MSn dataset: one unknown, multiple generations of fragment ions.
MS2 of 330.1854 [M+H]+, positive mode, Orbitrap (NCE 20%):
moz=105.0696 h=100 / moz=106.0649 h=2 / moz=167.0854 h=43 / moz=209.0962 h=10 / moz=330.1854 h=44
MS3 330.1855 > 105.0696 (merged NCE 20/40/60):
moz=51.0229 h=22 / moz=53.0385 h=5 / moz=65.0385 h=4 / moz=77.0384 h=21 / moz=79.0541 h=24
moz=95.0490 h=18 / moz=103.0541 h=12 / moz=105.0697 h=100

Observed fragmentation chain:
C23H24NO+ -(C15H15NO)-> C8H9+
1. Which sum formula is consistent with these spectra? C23H23NO
2. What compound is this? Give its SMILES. Cc1ccc(CNC(=O)CC(c2ccccc2)c2ccccc2)cc1
